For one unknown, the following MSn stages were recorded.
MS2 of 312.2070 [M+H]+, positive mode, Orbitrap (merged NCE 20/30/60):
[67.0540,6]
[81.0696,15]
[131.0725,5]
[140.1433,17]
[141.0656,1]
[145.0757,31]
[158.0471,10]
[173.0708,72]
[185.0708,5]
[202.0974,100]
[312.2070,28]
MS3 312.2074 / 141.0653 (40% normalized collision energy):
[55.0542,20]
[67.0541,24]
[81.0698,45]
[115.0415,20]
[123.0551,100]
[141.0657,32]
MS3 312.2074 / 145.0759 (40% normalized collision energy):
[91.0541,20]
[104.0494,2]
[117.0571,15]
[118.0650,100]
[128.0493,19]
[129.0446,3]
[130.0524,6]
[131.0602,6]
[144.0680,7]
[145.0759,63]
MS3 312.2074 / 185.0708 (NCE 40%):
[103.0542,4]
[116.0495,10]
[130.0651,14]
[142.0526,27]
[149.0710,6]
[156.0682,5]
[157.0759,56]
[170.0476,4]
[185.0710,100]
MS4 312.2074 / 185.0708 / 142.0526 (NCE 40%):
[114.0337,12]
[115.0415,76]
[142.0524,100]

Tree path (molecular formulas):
C19H26N3O+, minus C10H17NO gives C9H9N2+
C19H26N3O+, minus C8H17N gives C11H9N2O+, minus C2H3O gives C9H6N2+
Suggest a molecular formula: C19H25N3O. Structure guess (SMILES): Cn1ccc2ccc(NC(=O)N3CC4CCCCCCC43)cc21.
